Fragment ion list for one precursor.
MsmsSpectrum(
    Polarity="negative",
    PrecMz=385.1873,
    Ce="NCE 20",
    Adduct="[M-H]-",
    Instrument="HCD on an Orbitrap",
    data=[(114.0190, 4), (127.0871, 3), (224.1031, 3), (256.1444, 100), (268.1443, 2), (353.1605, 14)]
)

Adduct [M-H]- -> M = 385.1873 + 1.0073 = 386.1946 Da
37 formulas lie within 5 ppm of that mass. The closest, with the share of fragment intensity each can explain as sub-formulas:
C16H30F3N2O3P -0.1 ppm, 100%
C14H27N8O3P +0.5 ppm, 100%
C13H23FN10O3 +1.8 ppm, 100%
C20H26N4O4 -2.1 ppm, 100%
Tie-break: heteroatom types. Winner C20H26N4O4 (-2.1 ppm, RDBE 10); runner-up C14H27N8O3P needs more element kinds.
Main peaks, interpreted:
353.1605 C19H21N4O3-, loss of methanol (CH4O)
256.1444 C15H18N3O-, loss of C5H7NO3
127.0871 C6H11N2O-, loss of C14H14N2O3
114.0190 C4H4NO3-, loss of C16H21N3O
Substructures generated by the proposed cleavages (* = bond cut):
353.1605 *C(=O)C(C)NC(=O)N1CCN(C(=O)CCc2c[nH]c3ccccc23)CC1
256.1444 *N1CCN(C(=O)CCc2c[nH]c3ccccc23)CC1
127.0871 *CC(=O)N1CCN(*)CC1
Final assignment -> (S)-methyl 2-(4-(3-(1H-indol-3-yl)propanoyl)piperazine-1-carboxamido)propanoate, C20H26N4O4, COC(=O)C(C)NC(=O)N1CCN(C(=O)CCc2c[nH]c3ccccc23)CC1
